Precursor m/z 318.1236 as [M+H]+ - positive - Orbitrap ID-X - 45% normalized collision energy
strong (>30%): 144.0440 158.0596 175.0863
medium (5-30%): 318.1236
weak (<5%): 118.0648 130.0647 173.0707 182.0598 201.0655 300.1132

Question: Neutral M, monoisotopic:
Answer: 317.1164
Question: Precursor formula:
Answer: C19H16N3O2+
Question: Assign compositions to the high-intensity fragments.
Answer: 201.0655 C11H9N2O2+; 175.0863 C10H11N2O+; 158.0596 C10H8NO+; 144.0440 C9H6NO+
Question: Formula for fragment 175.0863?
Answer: C10H11N2O+
Question: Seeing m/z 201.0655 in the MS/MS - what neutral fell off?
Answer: C8H7N
Question: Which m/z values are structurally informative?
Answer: 130.0647 = indolylmethyl (quinolinium)
Question: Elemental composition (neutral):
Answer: C19H15N3O2
Question: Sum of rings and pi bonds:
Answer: 14
Question: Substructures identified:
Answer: amide; benzene ring; pyridine; indole; furan
Question: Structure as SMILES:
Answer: O=C(NCc1ccc(-c2ccoc2)nc1)c1c[nH]c2ccccc12
